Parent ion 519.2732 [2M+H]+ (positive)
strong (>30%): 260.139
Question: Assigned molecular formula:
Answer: C14H17N3O2
Question: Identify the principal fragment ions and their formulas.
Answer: 260.139 C14H18N3O2+
Question: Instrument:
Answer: Bruker timsTOF Pro 2
Question: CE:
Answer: 20 eV
Question: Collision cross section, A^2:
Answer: 230.7
